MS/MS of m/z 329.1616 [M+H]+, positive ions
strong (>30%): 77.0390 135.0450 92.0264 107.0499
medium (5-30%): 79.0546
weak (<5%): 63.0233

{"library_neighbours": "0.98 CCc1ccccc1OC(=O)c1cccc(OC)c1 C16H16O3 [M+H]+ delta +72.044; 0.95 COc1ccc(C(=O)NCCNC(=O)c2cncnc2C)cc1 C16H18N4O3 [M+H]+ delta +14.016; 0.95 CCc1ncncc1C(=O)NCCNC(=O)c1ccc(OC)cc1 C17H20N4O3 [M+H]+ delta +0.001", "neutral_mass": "328.1535", "formula": "C17H20N4O3", "fragments": "135.0450 C8H7O2+, 107.0499 C7H7O+, 77.0390 C6H5+", "name": "4-methoxy-2-[4-(4-methoxybenzoyl)piperazin-1-yl]pyrimidine", "smiles": "COc1ccc(C(=O)N2CCN(c3nccc(OC)n3)CC2)cc1", "instrument": "Bruker timsTOF Pro 2", "collision_energy": "60 eV", "ccs": "174.3"}
